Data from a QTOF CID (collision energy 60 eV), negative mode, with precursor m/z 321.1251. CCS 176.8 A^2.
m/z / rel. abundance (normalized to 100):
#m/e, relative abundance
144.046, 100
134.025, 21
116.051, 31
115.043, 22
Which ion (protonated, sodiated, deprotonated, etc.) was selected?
[M-H]-
Mass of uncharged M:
322.1317
Formula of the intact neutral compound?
C19H18N2O3
What's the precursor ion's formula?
C19H17N2O3-
Identify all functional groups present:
amide; benzene ring; pyridine
Annotated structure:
c1ccc2c(=O)[nH]c(C(=O)Nc3ccccc3OCCC)cc2c1
